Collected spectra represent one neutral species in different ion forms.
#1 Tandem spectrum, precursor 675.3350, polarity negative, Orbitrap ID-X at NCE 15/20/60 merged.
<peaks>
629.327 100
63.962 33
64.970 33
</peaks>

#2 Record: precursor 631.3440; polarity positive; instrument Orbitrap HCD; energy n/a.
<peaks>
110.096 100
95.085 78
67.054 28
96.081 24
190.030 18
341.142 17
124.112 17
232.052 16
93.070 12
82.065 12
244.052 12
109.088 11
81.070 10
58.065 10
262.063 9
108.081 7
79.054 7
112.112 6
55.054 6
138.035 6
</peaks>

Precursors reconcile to 630.3368 from 675.3350 as [M+HCOO]-; 630.3367 from 631.3440 as [M+H]+.
Question: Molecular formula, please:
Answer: C32H47FN6O4S
Question: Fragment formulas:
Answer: from the [M+H]+ precursor, 341.142 C18H18FN4O2+, 110.096 C7H12N+, 96.081 C6H10N+, 95.085 C7H11+, 67.054 C5H7+
Question: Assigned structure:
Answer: CCN(C(=O)c1cc(F)ccc1Oc1cncnc1N1CC2(CCN(CC3CCC(NS(=O)(=O)CC)CC3)CC2)C1)C(C)C
